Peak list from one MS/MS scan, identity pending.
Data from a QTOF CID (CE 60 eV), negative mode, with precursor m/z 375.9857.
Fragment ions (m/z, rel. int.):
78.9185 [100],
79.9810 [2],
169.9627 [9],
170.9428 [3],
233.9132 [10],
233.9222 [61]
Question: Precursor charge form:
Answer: [M-H]-
Question: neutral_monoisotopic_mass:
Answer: 376.9933
Question: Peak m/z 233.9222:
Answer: C6H5BrNO2S-
Question: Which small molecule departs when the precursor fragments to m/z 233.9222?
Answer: C7H10O3
Question: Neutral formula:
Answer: C13H16BrNO5S
Question: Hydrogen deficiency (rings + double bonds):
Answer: 6
Question: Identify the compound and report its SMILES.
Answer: O=C(O)C1(CNS(=O)(=O)c2ccc(Br)cc2)CCOCC1
